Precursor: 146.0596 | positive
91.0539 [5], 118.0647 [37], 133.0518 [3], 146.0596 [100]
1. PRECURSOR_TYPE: [M+H-H2O]+
2. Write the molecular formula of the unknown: C9H9NO2
3. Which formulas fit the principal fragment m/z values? 133.0518 C8H7NO+; 118.0647 C8H8N+; 91.0539 C7H7+
4. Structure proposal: c12c(cccc1C(=O)O)CCN2
5. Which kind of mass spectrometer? Orbitrap ID-X
6. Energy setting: NCE 20
